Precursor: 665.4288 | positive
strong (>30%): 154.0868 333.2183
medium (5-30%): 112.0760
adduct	[2M+H]+
neutral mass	332.2100
formula	C19H28N2O3
rdbe	7
smiles	CC(C)Oc1ccc(CCNC(=O)CC(C)N2CCCC2=O)cc1
name	3-(2-oxopyrrolidin-1-yl)-N-{2-[4-(propan-2-yloxy)phenyl]ethyl}butanamide
instrument	Bruker timsTOF Pro 2
collision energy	stepped 20/40/60 eV
ccs	257.3
